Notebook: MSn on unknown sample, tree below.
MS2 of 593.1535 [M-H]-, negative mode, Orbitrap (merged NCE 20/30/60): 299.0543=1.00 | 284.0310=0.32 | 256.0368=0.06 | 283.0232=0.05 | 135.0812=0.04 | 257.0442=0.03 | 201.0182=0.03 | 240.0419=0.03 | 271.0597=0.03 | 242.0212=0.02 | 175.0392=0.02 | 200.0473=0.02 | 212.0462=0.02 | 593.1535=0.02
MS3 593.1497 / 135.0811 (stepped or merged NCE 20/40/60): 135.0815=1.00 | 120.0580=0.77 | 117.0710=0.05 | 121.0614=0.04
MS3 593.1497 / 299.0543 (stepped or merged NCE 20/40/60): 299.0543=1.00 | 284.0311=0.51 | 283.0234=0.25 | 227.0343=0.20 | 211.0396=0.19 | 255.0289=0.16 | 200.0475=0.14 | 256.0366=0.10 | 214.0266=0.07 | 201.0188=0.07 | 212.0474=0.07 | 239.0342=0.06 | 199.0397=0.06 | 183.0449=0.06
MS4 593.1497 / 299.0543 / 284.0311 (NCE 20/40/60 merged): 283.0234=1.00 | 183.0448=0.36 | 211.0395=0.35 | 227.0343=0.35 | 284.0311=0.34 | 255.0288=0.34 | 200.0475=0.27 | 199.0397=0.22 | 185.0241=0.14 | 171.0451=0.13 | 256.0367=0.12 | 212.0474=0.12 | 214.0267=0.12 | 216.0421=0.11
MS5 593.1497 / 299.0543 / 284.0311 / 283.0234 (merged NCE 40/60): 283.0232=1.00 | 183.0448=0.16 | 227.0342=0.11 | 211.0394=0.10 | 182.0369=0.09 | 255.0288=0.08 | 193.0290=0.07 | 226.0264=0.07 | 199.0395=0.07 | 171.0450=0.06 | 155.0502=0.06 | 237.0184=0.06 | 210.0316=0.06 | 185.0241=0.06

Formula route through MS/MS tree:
C27H29O15-, minus C11H18O9 gives C16H11O6-, minus CH3 gives C15H8O6-, minus H gives C15H7O6-
1. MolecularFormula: C27H30O15
2. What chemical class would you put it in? Coumarin glycosides
3. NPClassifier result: Shikimates and Phenylpropanoids; Coumarins; Simple coumarins
4. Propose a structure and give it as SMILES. c1(=O)cc(-c2ccc(O)c(O)c2)c2c(OC3OC(COC4OCC(O)(CO)C4O)C(O)C(O)C3O)cc(OC)cc2o1
